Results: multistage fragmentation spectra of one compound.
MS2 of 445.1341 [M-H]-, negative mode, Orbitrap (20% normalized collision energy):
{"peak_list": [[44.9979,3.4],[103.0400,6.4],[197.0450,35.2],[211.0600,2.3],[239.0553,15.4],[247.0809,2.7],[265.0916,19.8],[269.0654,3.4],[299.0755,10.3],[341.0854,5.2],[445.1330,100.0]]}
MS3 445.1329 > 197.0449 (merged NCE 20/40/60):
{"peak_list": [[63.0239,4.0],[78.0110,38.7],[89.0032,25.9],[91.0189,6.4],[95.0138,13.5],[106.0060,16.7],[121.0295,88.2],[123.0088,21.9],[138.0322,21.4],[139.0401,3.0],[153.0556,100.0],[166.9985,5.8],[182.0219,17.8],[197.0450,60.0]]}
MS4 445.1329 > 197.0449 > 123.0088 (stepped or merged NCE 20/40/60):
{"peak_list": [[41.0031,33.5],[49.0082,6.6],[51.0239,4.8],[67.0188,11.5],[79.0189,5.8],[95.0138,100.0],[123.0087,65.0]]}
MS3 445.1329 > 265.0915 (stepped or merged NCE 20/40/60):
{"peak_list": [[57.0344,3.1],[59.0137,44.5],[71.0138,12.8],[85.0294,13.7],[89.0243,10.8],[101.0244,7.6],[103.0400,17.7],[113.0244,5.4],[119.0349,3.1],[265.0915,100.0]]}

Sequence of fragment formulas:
C19H25O12- -(C10H16O7)-> C9H9O5- -(C3H6O2)-> C6H3O3-
C19H25O12- -(C9H8O4)-> C10H17O8-
Which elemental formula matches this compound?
C19H26O12
Compound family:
Tannins / Hydrolyzable tannins
Suggested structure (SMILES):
COc1cc(C(=O)OCC2OC(OC(C)(C)C(=O)O)C(O)C(O)C2O)cc(OC)c1O
